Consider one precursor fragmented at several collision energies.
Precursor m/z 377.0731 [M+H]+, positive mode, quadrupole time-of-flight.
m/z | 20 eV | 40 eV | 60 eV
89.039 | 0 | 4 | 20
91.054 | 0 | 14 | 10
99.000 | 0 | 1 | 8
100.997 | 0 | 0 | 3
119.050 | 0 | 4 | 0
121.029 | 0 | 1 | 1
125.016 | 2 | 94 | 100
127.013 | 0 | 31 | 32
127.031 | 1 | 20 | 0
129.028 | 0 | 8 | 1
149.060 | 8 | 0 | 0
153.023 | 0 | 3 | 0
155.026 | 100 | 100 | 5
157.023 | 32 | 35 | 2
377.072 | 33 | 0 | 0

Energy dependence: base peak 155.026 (C8H8ClO+) at low CE -> 125.016 (C7H6Cl+) at high CE.
{"fragments": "155.026 C8H8ClO+; 127.031 C7H8Cl+; 125.016 C7H6Cl+; 91.054 C7H7+; 89.039 C7H5+", "formula": "C18H17ClN2O3S", "smiles": "CCOc1ccccc1-c1nnc(SCc2c(Cl)cccc2OC)o1"}
